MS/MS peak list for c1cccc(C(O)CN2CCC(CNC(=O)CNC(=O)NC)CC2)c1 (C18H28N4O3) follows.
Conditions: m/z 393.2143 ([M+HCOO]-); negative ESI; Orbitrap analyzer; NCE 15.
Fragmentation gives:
[393.2150, 18%], [347.2090, 64%], [290.1880, 12%], [44.9977, 100%]
